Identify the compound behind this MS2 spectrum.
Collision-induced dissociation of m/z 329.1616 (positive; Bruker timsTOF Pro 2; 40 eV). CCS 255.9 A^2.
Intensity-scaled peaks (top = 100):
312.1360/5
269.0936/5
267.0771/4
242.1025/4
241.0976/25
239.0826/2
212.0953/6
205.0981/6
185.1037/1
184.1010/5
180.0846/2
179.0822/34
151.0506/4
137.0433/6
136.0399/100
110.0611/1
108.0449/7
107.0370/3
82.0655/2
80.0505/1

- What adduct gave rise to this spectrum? [M+H]+
- Molecule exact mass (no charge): 328.1535
- Which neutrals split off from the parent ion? H3N (ammonia) to 312.1360
- So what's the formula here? C17H20N4O3
- Which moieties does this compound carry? amide; benzene ring
- What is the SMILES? CN(C)C(=O)Cc1ccc(NC(=O)c2cc(C(N)=O)cn2C)cc1
